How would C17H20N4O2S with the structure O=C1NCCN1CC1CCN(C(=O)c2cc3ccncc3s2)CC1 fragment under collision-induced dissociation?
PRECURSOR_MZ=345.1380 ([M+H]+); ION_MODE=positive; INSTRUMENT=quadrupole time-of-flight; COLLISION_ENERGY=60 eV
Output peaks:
# Major (30-100%)
136.022 [C7H6NS+]	135.014 [C7H5NS+]	162.002 [C8H4NOS+]
# Moderate (5-30%)
134.006 [C7H4NS+]	99.056 [C4H7N2O+]	109.010	138.018
# Minor (0-5%)
96.081 [C6H10N+]	149.030	79.054 [C6H7+]
Ion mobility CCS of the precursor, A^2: 184.0
